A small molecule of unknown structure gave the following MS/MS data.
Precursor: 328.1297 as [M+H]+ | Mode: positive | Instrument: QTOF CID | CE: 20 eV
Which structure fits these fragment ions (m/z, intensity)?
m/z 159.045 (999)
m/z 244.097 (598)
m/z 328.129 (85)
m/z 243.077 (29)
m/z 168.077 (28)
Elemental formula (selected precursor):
C17H18N3O4+
Key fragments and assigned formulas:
244.097 C14H14NO3+, 159.045 C10H7O2+
The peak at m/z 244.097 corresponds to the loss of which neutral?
C3H4N2O
Molecular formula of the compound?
C17H17N3O4
Annotation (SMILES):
Cc1c(C(=O)N2CCOCC2c2nnc(C)o2)oc2ccccc12
